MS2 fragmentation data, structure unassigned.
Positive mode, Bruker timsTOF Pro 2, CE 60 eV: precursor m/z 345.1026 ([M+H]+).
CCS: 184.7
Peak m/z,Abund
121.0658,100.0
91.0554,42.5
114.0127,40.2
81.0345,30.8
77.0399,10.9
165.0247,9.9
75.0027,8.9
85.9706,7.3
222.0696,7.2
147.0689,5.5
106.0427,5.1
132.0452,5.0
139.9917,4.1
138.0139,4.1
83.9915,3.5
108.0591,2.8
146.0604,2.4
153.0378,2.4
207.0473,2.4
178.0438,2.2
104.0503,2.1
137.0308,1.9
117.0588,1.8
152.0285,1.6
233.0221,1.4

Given [M+H]+, one obtains M = 345.1026 - 1.0073 = 344.0953 Da.
Searched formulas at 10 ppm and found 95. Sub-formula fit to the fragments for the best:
C13H17FN4O4S -0.4 ppm, 100%
C14H21N2O4PS -1.9 ppm, 100%
C16H16N4O3S +2.9 ppm, 100%
Result: C16H16N4O3S (+2.9 ppm, RDBE 11). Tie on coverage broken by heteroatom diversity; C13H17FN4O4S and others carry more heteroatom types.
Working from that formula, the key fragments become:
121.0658 C8H9O+, loss of C8H8N4O2S
114.0127 C3H4N3S+, loss of C13H13NO3
91.0554 C7H7+, loss of C9H10N4O3S; benzyl/tropylium
81.0345 C5H5O+, loss of C11H12N4O2S
77.0399 C6H5+, loss of C10H12N4O3S; phenyl
Bond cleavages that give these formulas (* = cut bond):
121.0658 *Cc1cccc(OC)c1
114.0127 *Cc1nnc(N*)s1
91.0554 *Cc1cccc(*)c1
81.0345 *Cc1ccco1
The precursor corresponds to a C16H16N4O3S species with structure COc1cccc(Cc2nnc(NC(=O)NCc3ccco3)s2)c1.
